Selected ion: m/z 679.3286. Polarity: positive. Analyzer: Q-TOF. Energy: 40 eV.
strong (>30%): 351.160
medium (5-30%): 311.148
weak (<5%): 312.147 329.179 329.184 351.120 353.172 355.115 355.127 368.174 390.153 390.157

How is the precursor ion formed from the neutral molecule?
[2M+Na]+
What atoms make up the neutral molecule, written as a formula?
C18H21FN4O
